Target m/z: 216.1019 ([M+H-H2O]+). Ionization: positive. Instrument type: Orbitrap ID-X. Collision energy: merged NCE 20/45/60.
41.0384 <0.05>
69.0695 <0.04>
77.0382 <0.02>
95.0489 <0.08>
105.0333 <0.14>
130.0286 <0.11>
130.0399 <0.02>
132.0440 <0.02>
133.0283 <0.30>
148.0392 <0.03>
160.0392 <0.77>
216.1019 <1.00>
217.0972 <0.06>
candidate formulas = C13H15NO3 (0.0 ppm), C11H17F2NS (+0.9 ppm), C8H16ClN5O (+3.6 ppm); 6 CHNOPSFCl formulas within 5 ppm
formula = C13H15NO3
fragments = 160.0392 C9H6NO2+; 148.0392 C8H6NO2+; 133.0283 C8H5O2+; 130.0286 C8H4NO+; 105.0333 C7H5O+; 95.0489 C6H7O+; 69.0695 C5H9+; 41.0384 C3H5+
smiles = O=C(O)c1ccccc1C(=O)N1CCCCC1
